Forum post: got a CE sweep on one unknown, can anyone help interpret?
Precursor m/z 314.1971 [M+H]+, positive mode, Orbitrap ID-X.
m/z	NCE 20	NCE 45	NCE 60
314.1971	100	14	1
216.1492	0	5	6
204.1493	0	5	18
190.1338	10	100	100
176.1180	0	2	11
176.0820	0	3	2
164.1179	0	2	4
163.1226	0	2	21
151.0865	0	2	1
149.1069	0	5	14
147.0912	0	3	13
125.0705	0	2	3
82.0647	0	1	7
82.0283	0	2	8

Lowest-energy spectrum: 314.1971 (C17H24N5O+) on top. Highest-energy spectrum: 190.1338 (C11H16N3+) on top.
fragments: 204.1493 C12H18N3+, 190.1338 C11H16N3+, 176.1180 C10H14N3+, 149.1069 C9H13N2+, 147.0912 C9H11N2+
formula: C17H23N5O
smiles: Cc1nc(C2CC2)nc(N2CCN(Cc3cocn3)CC2)c1C
